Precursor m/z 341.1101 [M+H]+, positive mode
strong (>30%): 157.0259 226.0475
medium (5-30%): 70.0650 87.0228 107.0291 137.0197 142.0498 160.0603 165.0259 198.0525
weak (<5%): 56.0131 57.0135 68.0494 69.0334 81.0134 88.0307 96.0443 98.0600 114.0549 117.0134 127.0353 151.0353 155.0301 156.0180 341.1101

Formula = C16H15F3N2O3
Smiles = Cn1c(C(=O)N2CCC(C(=O)O)C2)cc2cc(C(F)(F)F)ccc21
Instrument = Orbitrap ID-X, MSn scans merged into one pseudo-MS2
Collision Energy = NCE 20/30/40/60 merged
